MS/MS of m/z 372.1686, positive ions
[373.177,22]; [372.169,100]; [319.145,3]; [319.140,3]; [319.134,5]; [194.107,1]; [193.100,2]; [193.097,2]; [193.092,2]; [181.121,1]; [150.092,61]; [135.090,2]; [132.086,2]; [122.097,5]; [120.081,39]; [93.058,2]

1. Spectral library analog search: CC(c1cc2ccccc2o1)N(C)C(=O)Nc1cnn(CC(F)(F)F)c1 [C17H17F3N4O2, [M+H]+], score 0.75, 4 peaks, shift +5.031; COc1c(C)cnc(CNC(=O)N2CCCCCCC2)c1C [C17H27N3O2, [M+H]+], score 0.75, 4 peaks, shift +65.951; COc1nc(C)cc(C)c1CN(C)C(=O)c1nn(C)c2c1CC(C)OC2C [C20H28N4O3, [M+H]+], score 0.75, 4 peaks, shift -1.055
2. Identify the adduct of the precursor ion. [M+Na]+
3. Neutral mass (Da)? 349.1790
4. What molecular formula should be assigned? C21H23N3O2
5. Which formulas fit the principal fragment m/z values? 319.145 C20H19N2O2+, 319.134 C19H17N3O2+, 150.092 C9H12NO+, 122.097 C8H12N+, 120.081 C8H10N+
6. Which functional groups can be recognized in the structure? amide, nitrile, benzene ring
7. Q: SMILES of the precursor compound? Cc1ccc(NC(=O)CCC(=O)N(CCC#N)c2ccccc2)c(C)c1
8. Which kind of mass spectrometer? Bruker timsTOF Pro 2
9. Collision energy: 40 eV
10. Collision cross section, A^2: 190.6
